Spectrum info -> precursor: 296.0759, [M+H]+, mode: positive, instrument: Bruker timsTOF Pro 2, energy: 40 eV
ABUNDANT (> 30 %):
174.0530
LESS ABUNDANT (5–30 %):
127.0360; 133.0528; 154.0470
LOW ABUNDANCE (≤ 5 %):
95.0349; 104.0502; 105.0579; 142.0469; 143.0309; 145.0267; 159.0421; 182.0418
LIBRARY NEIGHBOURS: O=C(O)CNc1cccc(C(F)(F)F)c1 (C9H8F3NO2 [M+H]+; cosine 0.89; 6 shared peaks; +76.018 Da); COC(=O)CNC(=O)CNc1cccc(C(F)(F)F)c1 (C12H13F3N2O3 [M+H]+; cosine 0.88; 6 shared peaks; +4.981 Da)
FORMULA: C12H8F3N5O
SMILES: N#Cc1nncn1CC(=O)Nc1ccc(C(F)(F)F)cc1
